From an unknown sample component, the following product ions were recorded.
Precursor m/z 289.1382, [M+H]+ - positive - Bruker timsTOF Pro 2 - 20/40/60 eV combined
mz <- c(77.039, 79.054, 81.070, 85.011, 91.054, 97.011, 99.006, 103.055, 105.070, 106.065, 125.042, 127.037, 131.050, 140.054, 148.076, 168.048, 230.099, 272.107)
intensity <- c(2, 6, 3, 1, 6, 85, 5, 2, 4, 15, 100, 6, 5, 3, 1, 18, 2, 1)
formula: C16H20N2OS
smiles: c1(C(N)CC(=O)NC(C)Cc2cccs2)ccccc1
